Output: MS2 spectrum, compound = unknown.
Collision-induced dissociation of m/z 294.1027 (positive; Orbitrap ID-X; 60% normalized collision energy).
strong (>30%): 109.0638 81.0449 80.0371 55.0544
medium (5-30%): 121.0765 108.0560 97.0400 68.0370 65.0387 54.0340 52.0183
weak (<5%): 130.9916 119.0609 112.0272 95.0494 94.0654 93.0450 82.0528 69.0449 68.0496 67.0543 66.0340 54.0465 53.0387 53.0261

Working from [M+H]+: M = 294.1027 - 1.0073 = 293.0954 Da.
formula_candidates=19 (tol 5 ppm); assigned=C12H15N5O2S; error=+2.7 ppm; rdbe=8
Peak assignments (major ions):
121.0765 C7H9N2+, loss of C5H7N3O2S
108.0560 C5H6N3+, loss of C7H10N2O2S
81.0449 C4H5N2+, loss of C8H11N3O2S
80.0371 C4H4N2+, loss of C8H12N3O2S
55.0544 C4H7+, loss of C8H9N5O2S
These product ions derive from CN(c1cnccn1)S(=O)(=O)c1cnn(C2CCC2)c1, molecular formula C12H15N5O2S.
Alternative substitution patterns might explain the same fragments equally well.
